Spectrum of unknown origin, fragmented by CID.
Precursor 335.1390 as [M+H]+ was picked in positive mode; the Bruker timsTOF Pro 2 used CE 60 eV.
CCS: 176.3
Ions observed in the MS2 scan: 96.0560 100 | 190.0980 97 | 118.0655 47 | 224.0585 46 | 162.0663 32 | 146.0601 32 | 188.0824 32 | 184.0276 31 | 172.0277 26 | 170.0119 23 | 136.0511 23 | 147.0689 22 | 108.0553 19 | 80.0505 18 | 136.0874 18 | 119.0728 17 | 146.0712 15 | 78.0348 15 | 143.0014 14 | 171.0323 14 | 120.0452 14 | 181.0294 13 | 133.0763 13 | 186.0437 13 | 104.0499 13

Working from [M+H]+: M = 335.1390 - 1.0073 = 334.1317 Da.
Mass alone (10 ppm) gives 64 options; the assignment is C15H19ClN6O, error +2.5 ppm, RDBE 9.
Can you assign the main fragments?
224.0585 C10H11ClN3O+, loss of C5H9N3
190.0980 C10H12N3O+, loss of C5H8ClN3
188.0824 C10H10N3O+, loss of C5H10ClN3
162.0663 C8H8N3O+, loss of C7H12ClN3
96.0560 C4H6N3+, loss of C11H14ClN3O
Which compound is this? 4-chloro-5-[4-(4-cyclopropyl-4H-1,2,4-triazol-3-yl)piperidin-1-yl]-2-methyl-2,3-dihydropyridazin-3-one, C15H19ClN6O, SMILES Cn1ncc(N2CCC(c3nncn3C3CC3)CC2)c(Cl)c1=O.
